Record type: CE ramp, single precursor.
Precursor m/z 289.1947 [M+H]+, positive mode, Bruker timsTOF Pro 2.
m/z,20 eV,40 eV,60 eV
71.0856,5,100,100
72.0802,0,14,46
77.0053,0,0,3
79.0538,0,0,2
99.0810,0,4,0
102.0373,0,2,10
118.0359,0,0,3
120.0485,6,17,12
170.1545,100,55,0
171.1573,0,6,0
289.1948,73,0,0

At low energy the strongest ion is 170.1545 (C10H20NO+), but at high energy 71.0856 (C5H11+) outgrows it.
FRAGMENTS: 170.1545 C10H20NO+; 120.0485 C4H10NOS+; 72.0802 C4H10N+; 71.0856 C5H11+
FORMULA: C14H28N2O2S
SMILES: CCC(C)(C)C(=O)NCC(C)(C)N1CCS(=O)CC1
